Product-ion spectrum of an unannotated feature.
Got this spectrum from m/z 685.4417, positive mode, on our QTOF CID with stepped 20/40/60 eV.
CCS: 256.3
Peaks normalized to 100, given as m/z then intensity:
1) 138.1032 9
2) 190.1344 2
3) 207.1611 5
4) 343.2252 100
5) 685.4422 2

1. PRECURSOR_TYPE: [2M+H]+
2. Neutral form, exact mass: 342.2168
3. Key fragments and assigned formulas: 343.2252 C18H27N6O+; 207.1611 C11H19N4+; 138.1032 C7H12N3+
4. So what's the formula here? C18H26N6O
5. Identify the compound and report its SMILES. Cc1n[nH]c(C)c1CC(=O)N1CCCC1c1nnc2n1CCCCC2
